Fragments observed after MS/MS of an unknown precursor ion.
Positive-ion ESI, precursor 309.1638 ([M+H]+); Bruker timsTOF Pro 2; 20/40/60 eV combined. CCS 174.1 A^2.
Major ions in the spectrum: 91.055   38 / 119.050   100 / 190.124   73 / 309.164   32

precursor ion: C16H25N2O2S+
formula: C16H24N2O2S
groups: amide, tertiary amine, benzene ring
smiles: Cc1ccc(C(=O)NCC(C)(C)N2CCS(=O)CC2)cc1
name: 4-methyl-N-[2-methyl-2-(1-oxo-1lambda4-thiomorpholin-4-yl)propyl]benzamide
